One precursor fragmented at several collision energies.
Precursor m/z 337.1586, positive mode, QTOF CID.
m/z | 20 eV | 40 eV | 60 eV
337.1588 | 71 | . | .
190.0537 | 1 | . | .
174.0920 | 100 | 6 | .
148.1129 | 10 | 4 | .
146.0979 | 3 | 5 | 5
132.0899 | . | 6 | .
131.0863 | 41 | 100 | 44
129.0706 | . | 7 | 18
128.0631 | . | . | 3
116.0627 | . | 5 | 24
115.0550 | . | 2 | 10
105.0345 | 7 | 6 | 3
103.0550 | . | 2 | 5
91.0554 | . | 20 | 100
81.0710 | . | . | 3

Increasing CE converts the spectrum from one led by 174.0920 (C11H12NO+) to one led by 91.0554 (C7H7+).
What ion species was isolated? [M+H]+
Assigned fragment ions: 174.0920 C11H12NO+, 131.0863 C10H11+, 129.0706 C10H9+, 116.0627 C9H8+, 115.0550 C9H7+, 91.0554 C7H7+
So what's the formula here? C17H24N2O3S
Give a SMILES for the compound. O=C(NCC1CCS(=O)(=O)CC1)N1CCC(c2ccccc2)C1
